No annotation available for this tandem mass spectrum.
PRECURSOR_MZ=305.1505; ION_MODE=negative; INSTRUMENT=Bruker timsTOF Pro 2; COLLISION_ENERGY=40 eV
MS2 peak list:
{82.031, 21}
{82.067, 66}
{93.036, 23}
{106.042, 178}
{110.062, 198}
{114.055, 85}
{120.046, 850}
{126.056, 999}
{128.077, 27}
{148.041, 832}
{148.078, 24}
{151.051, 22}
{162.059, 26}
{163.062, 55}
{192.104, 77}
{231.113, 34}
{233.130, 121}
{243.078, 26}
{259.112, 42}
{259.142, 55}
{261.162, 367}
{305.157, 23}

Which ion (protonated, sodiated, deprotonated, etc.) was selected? [M-H]-. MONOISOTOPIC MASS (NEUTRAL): 306.1580. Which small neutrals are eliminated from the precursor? CO2 (carbon dioxide) to 261.162. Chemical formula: C16H22N2O4. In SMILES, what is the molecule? O=C(O)C1CCCN1CC(=O)NCc1cccc(OCC)c1. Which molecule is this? (2R)-1-({[(3-ethoxyphenyl)methyl]carbamoyl}methyl)pyrrolidine-2-carboxylic acid.
